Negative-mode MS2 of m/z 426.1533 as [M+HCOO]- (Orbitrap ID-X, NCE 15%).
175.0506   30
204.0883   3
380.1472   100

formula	C18H19N7O3
fragments	380.1472 C18H18N7O3-; 175.0506 C9H7N2O2-
rdbe	13
smiles	COc1ccc(NC(=O)NCc2cccc(C(N)=O)c2)cc1-n1nnnc1C
